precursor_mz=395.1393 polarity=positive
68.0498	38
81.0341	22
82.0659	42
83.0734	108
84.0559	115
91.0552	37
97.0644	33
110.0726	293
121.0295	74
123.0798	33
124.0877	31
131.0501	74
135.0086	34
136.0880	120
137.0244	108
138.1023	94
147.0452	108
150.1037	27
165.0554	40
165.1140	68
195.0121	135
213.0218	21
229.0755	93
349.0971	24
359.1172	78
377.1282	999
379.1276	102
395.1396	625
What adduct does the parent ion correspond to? [M+H]+
Formula: C17H22N4O5S
Precursor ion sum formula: C17H23N4O5S+
Annotate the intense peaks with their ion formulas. 377.1282 C17H21N4O4S+; 195.0121 C9H7O3S+; 136.0880 C7H10N3+; 110.0726 C5H8N3+; 84.0559 C3H6N3+
Structure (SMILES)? CCOc1ccc(S(=O)(=O)N2CCCC(c3nncn3C)C2)cc1C(=O)O
Which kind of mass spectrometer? Bruker timsTOF Pro 2
Which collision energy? stepped 20/40/60 eV
Collision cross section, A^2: 193.4
